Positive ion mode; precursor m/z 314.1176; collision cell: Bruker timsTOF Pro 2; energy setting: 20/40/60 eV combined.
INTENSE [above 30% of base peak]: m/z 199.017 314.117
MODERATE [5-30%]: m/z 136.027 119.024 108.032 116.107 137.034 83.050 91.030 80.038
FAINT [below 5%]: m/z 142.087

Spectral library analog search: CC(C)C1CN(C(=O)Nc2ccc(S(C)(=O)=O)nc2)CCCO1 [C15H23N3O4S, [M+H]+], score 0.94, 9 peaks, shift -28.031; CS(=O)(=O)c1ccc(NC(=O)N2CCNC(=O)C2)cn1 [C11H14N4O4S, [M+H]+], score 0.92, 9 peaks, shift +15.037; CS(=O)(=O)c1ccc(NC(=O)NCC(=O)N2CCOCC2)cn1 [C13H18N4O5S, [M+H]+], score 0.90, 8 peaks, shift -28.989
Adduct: [M+H]+
Calc. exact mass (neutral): 313.1096
Formula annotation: C13H19N3O4S
Product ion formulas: 199.017 C7H7N2O3S+, 119.024 C6H3N2O+, 108.032 C5H4N2O+
Molecule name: 1-(6-methanesulfonylpyridin-3-yl)-3-methyl-3-[(oxolan-3-yl)methyl]urea
Structure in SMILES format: CN(CC1CCOC1)C(=O)Nc1ccc(S(C)(=O)=O)nc1
